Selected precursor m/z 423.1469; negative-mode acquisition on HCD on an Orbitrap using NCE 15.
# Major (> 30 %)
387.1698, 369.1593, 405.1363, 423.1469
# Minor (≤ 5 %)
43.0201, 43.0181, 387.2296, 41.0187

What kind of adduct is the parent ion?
[M+Cl]-
Suggest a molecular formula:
C17H24BF3N2O4
Identify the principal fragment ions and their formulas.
387.1698 C17H23BF3N2O4-; 369.1593 C17H21BF3N2O3-
Tentative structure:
CC(C)CC(NC(=O)C(C)(C)NC(=O)c1ccccc1C(F)(F)F)B(O)O
